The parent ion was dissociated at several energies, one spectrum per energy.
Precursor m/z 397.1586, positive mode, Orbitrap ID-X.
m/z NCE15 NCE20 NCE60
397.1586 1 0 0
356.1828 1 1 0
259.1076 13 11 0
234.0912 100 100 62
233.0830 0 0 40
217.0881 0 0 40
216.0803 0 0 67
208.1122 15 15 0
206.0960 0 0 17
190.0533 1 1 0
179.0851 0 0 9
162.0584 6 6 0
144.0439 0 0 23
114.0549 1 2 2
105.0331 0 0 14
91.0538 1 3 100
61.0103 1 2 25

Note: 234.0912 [C16H12NO+] is the top peak at low CE, replaced by 91.0538 [C7H7+] once the energy is high.
{"adduct": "[M+H]+", "fragments": "259.1076 C14H15N2O3+; 234.0912 C16H12NO+; 233.0830 C16H11NO+; 216.0803 C16H10N+; 208.1122 C15H14N+; 206.0960 C15H12N+; 144.0439 C9H6NO+; 91.0538 C7H7+", "formula": "C22H24N2O3S", "smiles": "c12ccccc1n(Cc1ccccc1)c(C(=O)NC(CCSC)C(=O)OC)c2"}
